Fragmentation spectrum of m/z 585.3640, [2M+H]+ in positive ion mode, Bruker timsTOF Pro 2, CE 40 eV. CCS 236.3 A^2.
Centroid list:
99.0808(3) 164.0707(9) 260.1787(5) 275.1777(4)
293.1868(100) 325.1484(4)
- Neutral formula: C16H24N2O3
- Formula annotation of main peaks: 293.1868 C16H25N2O3+, 164.0707 C9H10NO2+
- Anyone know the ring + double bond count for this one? 6
- Best-matching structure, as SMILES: CC(C)c1cc(C(=O)N(C)CC2CCCOC2)cc(O)n1
- Identify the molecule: 2-hydroxy-N-methyl-N-[(oxan-3-yl)methyl]-6-(propan-2-yl)pyridine-4-carboxamide
